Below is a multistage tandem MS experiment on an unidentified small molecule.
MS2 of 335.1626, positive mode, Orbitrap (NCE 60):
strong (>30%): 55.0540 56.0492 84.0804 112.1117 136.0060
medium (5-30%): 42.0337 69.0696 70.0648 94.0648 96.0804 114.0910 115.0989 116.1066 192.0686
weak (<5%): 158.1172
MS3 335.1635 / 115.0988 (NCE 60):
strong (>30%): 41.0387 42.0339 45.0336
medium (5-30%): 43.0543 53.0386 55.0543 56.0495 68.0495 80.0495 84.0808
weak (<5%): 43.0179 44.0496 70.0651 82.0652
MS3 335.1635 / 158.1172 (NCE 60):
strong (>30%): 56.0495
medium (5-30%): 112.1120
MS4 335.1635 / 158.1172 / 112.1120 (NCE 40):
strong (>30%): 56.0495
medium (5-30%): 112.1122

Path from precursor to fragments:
C14H27N2O5S+, minus C8H14NO4S gives C6H13NO+
C14H27N2O5S+, minus C6H11NO3S gives C8H16NO2+, minus CH2O2 gives C7H14N+
{"adduct": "[M+H]+", "formula": "C14H26N2O5S", "smiles": "CC1(C)CCN(S(=O)(=O)N2CCOC(C)(C)C2)C(C(=O)O)C1"}
